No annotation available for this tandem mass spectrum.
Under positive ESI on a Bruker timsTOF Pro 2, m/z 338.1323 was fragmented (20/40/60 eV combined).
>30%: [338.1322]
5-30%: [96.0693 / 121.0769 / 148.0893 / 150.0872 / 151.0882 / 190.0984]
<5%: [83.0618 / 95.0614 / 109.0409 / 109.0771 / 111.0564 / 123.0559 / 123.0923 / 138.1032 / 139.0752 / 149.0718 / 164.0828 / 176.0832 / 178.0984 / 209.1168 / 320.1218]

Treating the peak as [M+H]+ leaves a neutral of 338.1323 - 1.0073 = 337.1250 Da.
Exam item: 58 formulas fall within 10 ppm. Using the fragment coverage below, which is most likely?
C13H18F3N3O4 +0.2 ppm, 100%
C11H15N9O4 +1.0 ppm, 100%
C9H17F2N9OS +1.6 ppm, 100%
C16H17F2N3O3 +3.6 ppm, 100%
Both C16H17F2N3O3 and C11H15N9O4 annotate the same product ions, yet the formula is C16H17F2N3O3 (+3.6 ppm, RDBE 9).
How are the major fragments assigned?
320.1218 C16H16F2N3O2+, loss of water (H2O)
123.0559 C6H7N2O+, loss of C10H11F2NO2
96.0693 C5H8N2+, loss of C11H10F2NO3
83.0618 C4H7N2+, loss of C12H11F2NO3
What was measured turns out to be Cn1ccnc1C1OCCC1NC(=O)COc1ccc(F)cc1F, i.e. C16H17F2N3O3.
